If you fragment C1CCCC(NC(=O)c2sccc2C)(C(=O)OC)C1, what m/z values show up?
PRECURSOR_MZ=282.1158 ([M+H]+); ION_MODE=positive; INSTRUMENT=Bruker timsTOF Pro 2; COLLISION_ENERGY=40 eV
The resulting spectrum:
strong (>30%): 125.0065 [C6H5OS+]
medium (5-30%): 97.0114 [C5H5S+] 127.0024
